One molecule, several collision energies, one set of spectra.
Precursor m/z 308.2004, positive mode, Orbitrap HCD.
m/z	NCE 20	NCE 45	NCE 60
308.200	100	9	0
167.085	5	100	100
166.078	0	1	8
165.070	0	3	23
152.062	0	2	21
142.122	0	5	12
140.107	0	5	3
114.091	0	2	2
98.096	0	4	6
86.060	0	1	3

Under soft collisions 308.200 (C21H26NO+) leads; under hard collisions 167.085 (C13H11+) leads.
Q: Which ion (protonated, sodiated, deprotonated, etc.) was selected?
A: [M+H]+
Q: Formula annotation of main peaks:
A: 167.085 C13H11+; 165.070 C13H9+; 142.122 C8H16NO+
Q: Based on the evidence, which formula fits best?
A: C21H25NO
Q: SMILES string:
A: CN1C2CCC1CC(OC(c1ccccc1)c1ccccc1)C2
Q: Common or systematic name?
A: benztropine
